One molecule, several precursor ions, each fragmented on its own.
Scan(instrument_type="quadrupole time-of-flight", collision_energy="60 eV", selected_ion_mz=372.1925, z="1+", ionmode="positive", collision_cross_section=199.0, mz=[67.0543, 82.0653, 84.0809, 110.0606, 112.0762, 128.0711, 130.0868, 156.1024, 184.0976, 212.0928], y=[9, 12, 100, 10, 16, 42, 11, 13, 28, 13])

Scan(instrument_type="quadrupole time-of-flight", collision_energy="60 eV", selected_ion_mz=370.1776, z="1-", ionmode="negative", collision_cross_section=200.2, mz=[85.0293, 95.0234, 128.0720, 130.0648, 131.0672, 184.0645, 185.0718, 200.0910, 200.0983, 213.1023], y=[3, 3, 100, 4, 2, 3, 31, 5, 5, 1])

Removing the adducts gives 371.1852 from 372.1925 as [M+H]+; 371.1849 from 370.1776 as [M-H]-.
Q: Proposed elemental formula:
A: C20H25N3O4
Q: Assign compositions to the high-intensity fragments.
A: from the [M-H]- precursor, 185.0718 C11H9N2O-; 184.0645 C11H8N2O-; 130.0648 C9H8N-; 128.0720 C6H10NO2-; 95.0234 C4H3N2O-
Q: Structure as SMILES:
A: CC(C)c1ccc(-c2noc(CCC(=O)N3CCC(C)(C(=O)O)C3)n2)cc1
